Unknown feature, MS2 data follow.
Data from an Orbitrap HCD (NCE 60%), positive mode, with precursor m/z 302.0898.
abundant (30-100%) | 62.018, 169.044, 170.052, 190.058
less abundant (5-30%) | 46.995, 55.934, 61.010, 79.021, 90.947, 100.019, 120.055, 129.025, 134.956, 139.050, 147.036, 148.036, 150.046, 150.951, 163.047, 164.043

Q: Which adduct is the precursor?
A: [M+H]+
Q: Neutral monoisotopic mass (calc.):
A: 301.0838
Q: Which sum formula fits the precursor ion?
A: C13H12F4N3O+
Q: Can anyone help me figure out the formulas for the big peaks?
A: 190.058 C7H7F3N3+; 170.052 C7H6F2N3+; 150.046 C7H5FN3+
Q: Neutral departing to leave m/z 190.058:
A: C6H5FO
Q: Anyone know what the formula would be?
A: C13H11F4N3O
Q: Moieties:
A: benzene ring; pyrimidine; trifluoromethyl; aryl fluoride
Q: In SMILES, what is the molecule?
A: Fc1ccc(OCCNc2nccc(C(F)(F)F)n2)cc1
